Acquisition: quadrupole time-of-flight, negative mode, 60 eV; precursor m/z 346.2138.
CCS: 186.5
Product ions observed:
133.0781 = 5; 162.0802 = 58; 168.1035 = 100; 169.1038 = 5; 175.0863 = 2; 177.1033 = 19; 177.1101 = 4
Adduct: [M-H]-
Formula: C19H29N3O3
Smiles: Cc1nn(C)c(C)c1CC(C)C(=O)N1C(C(=O)O)CC2CCCCC21
Name: 1-[2-methyl-3-(1,3,5-trimethyl-1H-pyrazol-4-yl)propanoyl]-octahydro-1H-indole-2-carboxylic acid
